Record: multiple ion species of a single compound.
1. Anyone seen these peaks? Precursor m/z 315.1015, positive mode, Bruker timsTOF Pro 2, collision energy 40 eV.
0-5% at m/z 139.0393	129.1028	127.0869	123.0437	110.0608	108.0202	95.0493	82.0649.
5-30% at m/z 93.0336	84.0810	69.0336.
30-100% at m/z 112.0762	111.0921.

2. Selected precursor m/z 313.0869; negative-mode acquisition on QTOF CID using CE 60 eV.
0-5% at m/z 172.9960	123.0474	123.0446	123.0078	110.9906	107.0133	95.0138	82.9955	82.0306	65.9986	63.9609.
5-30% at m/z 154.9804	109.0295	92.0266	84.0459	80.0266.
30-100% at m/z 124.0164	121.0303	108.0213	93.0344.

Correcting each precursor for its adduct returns 314.0942 from 315.1015 as [M+H]+; 314.0942 from 313.0869 as [M-H]-.
- Which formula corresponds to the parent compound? C13H18N2O5S
- Which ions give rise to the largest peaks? from the [M-H]- precursor, 121.0303 C7H5O2-, 109.0295 C6H5O2-, 108.0213 C6H4O2-, 93.0344 C6H5O-, 92.0266 C6H4O-
- Can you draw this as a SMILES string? COc1cccc(O)c1S(=O)(=O)NCCN1CCCC1=O
